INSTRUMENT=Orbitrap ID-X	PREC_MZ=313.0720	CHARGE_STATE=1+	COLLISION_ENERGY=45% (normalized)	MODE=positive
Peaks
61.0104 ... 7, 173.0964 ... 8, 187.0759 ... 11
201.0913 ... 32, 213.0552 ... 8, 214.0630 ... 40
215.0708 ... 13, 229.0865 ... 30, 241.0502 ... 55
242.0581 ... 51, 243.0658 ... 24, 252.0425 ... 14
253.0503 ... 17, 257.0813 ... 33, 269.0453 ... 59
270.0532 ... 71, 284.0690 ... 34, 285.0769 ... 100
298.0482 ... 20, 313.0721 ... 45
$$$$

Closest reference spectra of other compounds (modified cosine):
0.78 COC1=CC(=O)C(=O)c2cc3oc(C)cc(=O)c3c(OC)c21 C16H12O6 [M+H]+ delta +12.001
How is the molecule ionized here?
[M+H]+
Possible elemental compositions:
C11H18Cl2N2O4 (+1.2 ppm), C11H8N10S (-2.2 ppm), C17H12O6 (+4.3 ppm); 38 CHNOPSFCl formulas within 5 ppm
Suggest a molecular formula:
C17H12O6
Fragment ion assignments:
285.0769 C16H13O5+; 284.0690 C16H12O5+; 270.0532 C15H10O5+; 269.0453 C15H9O5+; 257.0813 C15H13O4+; 242.0581 C14H10O4+; 241.0502 C14H9O4+; 214.0630 C13H10O3+
What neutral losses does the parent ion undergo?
CO (carbon monoxide) to 285.0769
Name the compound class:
Coumarins and derivatives / Furanocoumarins
Title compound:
AFLATOXIN B1
Molecular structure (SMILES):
COc1cc2c(c3oc(=O)c4c(c13)CCC4=O)C1C=COC1O2
